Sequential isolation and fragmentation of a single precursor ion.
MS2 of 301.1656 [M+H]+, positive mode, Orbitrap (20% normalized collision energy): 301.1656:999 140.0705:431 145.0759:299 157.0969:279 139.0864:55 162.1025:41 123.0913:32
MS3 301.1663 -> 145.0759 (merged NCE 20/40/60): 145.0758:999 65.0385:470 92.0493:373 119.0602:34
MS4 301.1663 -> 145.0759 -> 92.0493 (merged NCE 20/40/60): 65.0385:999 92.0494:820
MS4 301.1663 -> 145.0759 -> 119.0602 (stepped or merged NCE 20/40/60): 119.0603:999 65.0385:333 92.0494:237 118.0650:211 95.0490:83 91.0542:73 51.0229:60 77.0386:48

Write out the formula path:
C16H21N4O2+ -(C7H12N2O2)-> C9H9N2+ -(C3H3N)-> C6H6N+
C16H21N4O2+ -(C7H12N2O2)-> C9H9N2+ -(C2H2)-> C7H7N2+
{"formula": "C16H20N4O2", "smiles": "CC(NC(=O)C1CCN(C)C(=O)C1)c1nc2ccccc2[nH]1"}
